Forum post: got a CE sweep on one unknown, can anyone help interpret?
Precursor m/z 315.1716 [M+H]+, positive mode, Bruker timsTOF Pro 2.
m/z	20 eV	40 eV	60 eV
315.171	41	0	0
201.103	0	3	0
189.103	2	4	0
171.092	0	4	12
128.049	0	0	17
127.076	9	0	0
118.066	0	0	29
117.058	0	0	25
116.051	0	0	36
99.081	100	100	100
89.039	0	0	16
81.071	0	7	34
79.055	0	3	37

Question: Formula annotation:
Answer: C18H22N2O3
Question: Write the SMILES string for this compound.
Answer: CC1(C(=O)N2CCOC(c3cccc(C#N)c3)C2)CCCOC1
Question: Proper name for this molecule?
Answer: 3-[4-(3-methyloxane-3-carbonyl)morpholin-2-yl]benzonitrile
